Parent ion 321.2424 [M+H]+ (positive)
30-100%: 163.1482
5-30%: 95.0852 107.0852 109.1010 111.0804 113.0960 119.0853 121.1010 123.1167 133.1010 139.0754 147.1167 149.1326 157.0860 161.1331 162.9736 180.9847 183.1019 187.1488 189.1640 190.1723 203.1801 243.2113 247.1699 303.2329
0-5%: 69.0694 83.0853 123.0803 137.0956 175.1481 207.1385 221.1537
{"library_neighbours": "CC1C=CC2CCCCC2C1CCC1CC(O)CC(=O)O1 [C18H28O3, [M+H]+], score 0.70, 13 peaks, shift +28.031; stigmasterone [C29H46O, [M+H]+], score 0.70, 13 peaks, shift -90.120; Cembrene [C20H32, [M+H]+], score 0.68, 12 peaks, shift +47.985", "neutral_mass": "320.2351", "candidate_formulas": "C20H32O3 (-0.1 ppm), C17H33FO4 (-3.6 ppm), C13H29FN6O2 (+4.8 ppm); 7 CHNOPSFCl formulas within 5 ppm", "formula": "C20H32O3", "precursor_ion": "C20H33O3+", "class": "Prenol lipids / Diterpenoids", "np_class": "Terpenoids > Diterpenoids", "name": "Grindelic acid", "smiles": "CC1=CCC2C(C)(C)CCCC2(C)C12CCC(C)(CC(=O)O)O2", "main_family": "Asteraceae", "instrument": "Orbitrap ID-X", "collision_energy": "30% (normalized)"}
